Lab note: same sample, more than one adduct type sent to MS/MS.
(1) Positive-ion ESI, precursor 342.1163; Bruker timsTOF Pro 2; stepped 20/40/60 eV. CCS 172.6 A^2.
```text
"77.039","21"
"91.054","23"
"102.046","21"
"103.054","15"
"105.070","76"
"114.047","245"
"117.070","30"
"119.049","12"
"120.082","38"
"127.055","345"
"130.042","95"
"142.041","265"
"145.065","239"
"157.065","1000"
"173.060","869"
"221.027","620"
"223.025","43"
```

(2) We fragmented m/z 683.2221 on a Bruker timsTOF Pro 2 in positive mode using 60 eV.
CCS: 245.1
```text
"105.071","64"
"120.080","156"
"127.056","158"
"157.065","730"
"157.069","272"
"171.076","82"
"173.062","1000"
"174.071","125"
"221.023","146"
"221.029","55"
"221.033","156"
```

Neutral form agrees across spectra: 341.1090 from 342.1163 as [M+H]+, 341.1074 from 683.2221 as [2M+H]+.
Q: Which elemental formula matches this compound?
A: C19H19NO3S
Q: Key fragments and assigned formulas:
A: from the [2M+H]+ precursor, 157.065 C11H9O+, 120.080 C8H10N+, 105.071 C8H9+
Q: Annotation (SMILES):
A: COc1ccc(S(=O)(=O)NCCc2ccccc2)c2ccccc12
